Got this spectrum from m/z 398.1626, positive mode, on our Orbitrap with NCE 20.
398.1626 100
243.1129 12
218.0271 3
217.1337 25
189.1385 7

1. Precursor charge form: [M+H]+
2. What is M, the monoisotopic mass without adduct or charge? 397.1557
3. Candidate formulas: C22H24ClN3O2 (-1.0 ppm), C20H28FNO2S2 (+1.9 ppm), C15H21ClFN9O (+2.9 ppm), C11H27Cl2F2N7O2 (-4.6 ppm), C16H29Cl2N3O4 (+4.6 ppm); 52 CHNOPSFCl formulas within 5 ppm
4. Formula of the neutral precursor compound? C22H24ClN3O2
5. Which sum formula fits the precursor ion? C22H25ClN3O2+
6. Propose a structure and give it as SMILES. CN1C(=O)C2CCCCN2c2ccc(C(=O)NCCc3ccc(Cl)cc3)cc21
7. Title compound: N-[2-(4-CHLOROPHENYL)ETHYL]-5-METHYL-6-OXO-5H,6H,6AH,7H,8H,9H,10H-PYRIDO[1,2-A]QUINOXALINE-3-CARBOXAMIDE
